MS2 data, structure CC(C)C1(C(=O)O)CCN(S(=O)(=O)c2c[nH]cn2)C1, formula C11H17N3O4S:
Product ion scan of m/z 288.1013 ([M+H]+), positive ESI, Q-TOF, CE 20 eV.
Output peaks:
major, > 30 % at m/z 110.0971, 111.1046, 242.0963.
moderate, 5–30 % at m/z 95.0860, 96.0818, 133.0074, 148.0177, 160.0180, 270.0917, 288.1021.
minor, ≤ 5 % at m/z 114.9965, 130.9913.
